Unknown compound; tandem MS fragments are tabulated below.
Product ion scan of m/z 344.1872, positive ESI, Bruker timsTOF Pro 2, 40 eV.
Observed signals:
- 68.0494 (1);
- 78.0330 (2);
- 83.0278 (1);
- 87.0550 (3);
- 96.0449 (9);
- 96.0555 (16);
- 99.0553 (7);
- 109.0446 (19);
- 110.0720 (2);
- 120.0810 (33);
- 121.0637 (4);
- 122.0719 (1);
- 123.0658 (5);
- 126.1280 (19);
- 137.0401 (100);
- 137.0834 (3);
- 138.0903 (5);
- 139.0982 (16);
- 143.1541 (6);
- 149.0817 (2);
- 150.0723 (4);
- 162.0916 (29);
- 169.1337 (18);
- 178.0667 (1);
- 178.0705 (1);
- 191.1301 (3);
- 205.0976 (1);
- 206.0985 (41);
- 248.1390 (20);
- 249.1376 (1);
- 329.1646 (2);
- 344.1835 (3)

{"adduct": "[M+H]+", "formula": "C18H22FN5O", "smiles": "Cc1ccc(F)cc1C(=O)N1CCC(N(C)Cc2nccc(N)n2)C1"}
